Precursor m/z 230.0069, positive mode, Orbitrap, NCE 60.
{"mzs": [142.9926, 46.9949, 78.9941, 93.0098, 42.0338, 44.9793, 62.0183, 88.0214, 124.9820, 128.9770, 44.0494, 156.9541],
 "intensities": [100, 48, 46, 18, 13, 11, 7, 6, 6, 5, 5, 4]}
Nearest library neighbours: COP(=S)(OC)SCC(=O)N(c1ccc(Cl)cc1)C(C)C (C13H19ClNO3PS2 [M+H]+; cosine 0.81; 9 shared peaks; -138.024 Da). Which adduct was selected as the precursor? [M+H]+. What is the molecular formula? C5H12NO3PS2. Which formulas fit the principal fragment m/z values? 156.9541 C2H6O2PS2+; 124.9820 C2H6O2PS+; 88.0214 C3H6NS+; 46.9949 CH3S+; 44.9793 CHS+; 44.0494 C2H6N+; 42.0338 C2H4N+. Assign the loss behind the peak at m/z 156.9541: C3H7NO. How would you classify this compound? Organic acids and derivatives > Organic dithiophosphoric acids and derivatives > Dithiophosphate O-esters. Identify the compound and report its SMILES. CNC(=O)CSP(=S)(OC)OC. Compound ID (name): dimethoate.
